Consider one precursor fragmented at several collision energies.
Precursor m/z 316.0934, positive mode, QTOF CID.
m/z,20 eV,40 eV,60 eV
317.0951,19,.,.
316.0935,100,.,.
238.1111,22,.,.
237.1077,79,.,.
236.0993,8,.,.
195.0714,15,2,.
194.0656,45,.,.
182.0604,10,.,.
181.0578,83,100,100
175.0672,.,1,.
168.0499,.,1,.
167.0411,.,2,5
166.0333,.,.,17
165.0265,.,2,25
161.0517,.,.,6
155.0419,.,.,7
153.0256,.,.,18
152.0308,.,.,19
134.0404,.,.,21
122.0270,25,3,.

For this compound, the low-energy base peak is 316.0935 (C13H16F2N3O2S+) and the high-energy base peak is 181.0578 (C9H7F2N2+).
ADDUCT	[M+H]+
FRAGMENTS	237.1077 C12H13F2N3+; 181.0578 C9H7F2N2+; 165.0265 C8H3F2N2+; 153.0256 C7H3F2N2+; 152.0308 C8H4F2N+; 134.0404 C8H5FN+; 122.0270 C3H8NO2S+
FORMULA	C13H15F2N3O2S
SMILES	CC1CN(c2c(F)cc(C#N)cc2F)CCN1S(C)(=O)=O
